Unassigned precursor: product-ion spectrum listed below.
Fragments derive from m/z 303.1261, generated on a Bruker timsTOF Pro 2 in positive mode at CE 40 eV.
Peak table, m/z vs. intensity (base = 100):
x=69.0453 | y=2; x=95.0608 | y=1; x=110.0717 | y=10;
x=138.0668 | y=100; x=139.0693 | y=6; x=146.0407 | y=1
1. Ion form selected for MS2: [M+H]+
2. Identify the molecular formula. C15H15FN4O2
3. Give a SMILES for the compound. Cc1cc(NC(=O)C(=O)N2CCc3cccc(F)c32)nn1C
